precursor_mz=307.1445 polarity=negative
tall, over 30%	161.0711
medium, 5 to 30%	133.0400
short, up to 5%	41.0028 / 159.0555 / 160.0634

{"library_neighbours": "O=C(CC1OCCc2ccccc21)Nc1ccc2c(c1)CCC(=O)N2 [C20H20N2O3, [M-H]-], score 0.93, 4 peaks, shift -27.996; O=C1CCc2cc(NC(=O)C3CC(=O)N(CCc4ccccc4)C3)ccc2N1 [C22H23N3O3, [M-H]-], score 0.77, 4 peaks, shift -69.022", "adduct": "[M-H]-", "formula": "C19H20N2O2", "precursor_ion": "C19H19N2O2-", "rdbe": "11", "smiles": "O=C(CCCc1ccccc1)Nc1ccc2c(c1)CCC(=O)N2", "instrument": "Orbitrap ID-X", "collision_energy": "NCE 60"}
